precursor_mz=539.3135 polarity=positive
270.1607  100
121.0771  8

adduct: [2M+H]+
neutral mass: 269.1528
formula: C16H19N3O
fragments: 270.1607 C16H20N3O+, 121.0771 C7H9N2+
groups: amide; benzene ring; imidazole
smiles: c1(NC(=O)C2CCn3ccnc3C2)cc(C)ccc1C
instrument: Bruker timsTOF Pro 2
collision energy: stepped 20/40/60 eV
ccs: 269.6
